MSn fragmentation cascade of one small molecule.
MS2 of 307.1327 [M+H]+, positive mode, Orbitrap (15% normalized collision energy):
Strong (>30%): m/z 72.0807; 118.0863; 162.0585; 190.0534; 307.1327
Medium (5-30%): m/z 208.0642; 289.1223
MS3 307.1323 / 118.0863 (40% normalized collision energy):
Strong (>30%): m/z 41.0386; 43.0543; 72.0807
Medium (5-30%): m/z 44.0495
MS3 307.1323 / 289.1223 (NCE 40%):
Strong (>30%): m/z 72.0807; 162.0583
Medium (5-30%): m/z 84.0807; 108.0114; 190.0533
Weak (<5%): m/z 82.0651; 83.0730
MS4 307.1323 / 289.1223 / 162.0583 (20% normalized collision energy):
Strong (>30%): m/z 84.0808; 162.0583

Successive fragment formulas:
C12H23N2O5S+, minus C7H11NO3S gives C5H12NO2+
C12H23N2O5S+, minus H2O gives C12H21N2O4S+, minus C6H9NO2 gives C6H12NO2S+
- Chemical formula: C12H22N2O5S
- Give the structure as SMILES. CCCN(CC(=O)O)C(=O)C1CCN(S(C)(=O)=O)CC1
